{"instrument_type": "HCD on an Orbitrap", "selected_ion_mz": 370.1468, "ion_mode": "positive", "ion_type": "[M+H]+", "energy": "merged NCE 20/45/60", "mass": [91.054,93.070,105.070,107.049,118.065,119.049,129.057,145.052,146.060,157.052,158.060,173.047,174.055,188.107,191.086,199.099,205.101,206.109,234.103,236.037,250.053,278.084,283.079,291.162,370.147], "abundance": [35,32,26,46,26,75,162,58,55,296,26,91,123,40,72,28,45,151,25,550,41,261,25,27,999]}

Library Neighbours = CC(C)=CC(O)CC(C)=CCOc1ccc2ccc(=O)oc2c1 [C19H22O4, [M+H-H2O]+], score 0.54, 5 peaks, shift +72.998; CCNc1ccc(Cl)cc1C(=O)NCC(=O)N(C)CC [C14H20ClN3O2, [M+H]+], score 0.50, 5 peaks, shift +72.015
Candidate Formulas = C21H23NO3S (-0.9 ppm), C12H23F4NO7 (-4.2 ppm), C13H22ClF2N5O3 (+4.3 ppm); 39 CHNOPSFCl formulas within 5 ppm
Formula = C21H23NO3S
Fragments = 278.084 C14H16NO3S+, 236.037 C11H10NO3S+, 206.109 C16H14+
Class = Phenylpropanoids and polyketides / Stilbenes
Smiles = CCCN1CC(c2ccc(S(C)(=O)=O)cc2)=C(c2ccc(C)cc2)C1=O
Name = Imrecoxib
